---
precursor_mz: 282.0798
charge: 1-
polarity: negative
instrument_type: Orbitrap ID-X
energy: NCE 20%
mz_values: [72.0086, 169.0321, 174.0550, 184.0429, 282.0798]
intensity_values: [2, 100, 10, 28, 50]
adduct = [M-H]-
formula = C13H17NO4S
smiles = c1(S(=O)(=O)NC(CC=C)C(=O)O)ccccc1CC
